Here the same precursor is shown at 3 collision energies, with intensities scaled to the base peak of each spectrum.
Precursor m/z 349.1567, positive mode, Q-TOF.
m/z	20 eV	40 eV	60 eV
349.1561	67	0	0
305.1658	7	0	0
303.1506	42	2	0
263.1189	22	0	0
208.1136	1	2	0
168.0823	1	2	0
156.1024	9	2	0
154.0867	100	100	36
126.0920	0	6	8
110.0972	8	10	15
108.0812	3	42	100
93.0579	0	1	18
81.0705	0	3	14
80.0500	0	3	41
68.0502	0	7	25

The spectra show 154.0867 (C8H12NO2+) as the strongest signal at low energy, with 108.0812 (C7H10N+) taking its place at high energy.
{"adduct": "[M+H]+", "fragments": "303.1506 C17H20FN2O2+; 263.1189 C14H16FN2O2+; 154.0867 C8H12NO2+; 110.0972 C7H12N+; 108.0812 C7H10N+; 81.0705 C6H9+; 80.0500 C5H6N+; 68.0502 C4H6N+", "formula": "C18H21FN2O4", "name": "1-cyclopropyl-5-(7-fluoro-2,3,4,5-tetrahydro-1,4-benzoxazepine-4-carbonyl)pyrrolidine-2-carboxylic acid", "smiles": "O=C(O)C1CCC(C(=O)N2CCOc3ccc(F)cc3C2)N1C1CC1"}
